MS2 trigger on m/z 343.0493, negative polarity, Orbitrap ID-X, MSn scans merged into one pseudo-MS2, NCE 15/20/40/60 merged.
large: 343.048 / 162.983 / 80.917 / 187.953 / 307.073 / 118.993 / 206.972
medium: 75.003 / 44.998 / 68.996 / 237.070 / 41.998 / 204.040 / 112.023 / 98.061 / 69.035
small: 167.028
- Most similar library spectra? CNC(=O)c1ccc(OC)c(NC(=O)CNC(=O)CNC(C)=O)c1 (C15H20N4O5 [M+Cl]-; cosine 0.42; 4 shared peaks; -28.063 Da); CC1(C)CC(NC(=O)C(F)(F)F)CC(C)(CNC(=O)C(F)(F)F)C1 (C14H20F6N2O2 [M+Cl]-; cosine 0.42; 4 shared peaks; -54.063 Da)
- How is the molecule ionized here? [M+Cl]-
- Formula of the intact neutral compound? C12H15F3N2O2S
- Diagnostic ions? 41.998 = cyanate
- Which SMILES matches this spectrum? Cc1cscc1NC(=O)N1CCC(O)(C(F)(F)F)CC1
